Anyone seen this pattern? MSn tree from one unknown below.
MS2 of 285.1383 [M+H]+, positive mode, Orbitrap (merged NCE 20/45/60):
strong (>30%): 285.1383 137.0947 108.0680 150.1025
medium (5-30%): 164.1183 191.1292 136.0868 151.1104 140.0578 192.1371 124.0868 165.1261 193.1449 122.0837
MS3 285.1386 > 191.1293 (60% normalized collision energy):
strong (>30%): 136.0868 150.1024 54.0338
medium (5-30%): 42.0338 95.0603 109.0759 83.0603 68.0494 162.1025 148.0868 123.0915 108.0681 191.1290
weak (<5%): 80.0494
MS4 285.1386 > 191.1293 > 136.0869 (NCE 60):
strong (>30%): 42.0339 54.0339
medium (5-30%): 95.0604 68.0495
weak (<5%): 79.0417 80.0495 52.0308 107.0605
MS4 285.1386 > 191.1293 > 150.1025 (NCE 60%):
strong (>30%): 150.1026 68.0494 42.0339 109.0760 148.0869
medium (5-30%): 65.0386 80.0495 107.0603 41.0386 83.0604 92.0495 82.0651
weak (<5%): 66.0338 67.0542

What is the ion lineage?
C12H21N4O2S+ -(C2H6O2S)-> C10H15N4+ -(C3H5N)-> C7H10N3+
C12H21N4O2S+ -(C2H6O2S)-> C10H15N4+ -(C2H3N)-> C8H12N3+
Q: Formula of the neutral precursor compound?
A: C12H20N4O2S
Q: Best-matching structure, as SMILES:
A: CCS(=O)(=O)N1CCN(c2cc(C)nc(C)n2)CC1
